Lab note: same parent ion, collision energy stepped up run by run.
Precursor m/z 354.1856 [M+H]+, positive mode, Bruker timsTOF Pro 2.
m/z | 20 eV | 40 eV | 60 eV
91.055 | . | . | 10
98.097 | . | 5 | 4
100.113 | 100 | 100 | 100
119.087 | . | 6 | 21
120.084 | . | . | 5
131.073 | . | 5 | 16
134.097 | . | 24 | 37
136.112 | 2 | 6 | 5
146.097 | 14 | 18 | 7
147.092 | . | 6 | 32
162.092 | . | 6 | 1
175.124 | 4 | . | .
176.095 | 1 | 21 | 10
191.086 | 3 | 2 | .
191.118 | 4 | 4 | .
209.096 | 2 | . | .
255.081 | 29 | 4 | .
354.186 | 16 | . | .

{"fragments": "255.081 C11H15N2O3S+, 176.095 C10H12N2O+, 147.092 C9H11N2+, 146.097 C10H12N+, 134.097 C9H12N+, 131.073 C9H9N+, 119.087 C9H11+, 100.113 C6H14N+", "formula": "C17H27N3O3S", "smiles": "O=S(=O)(NCC(=O)Nc1c(C)cc(C)cc1C)N1CCC(C)CC1", "name": "2-{[(4-methylpiperidin-1-yl)sulfonyl]amino}-N-(2,4,6-trimethylphenyl)acetamide"}
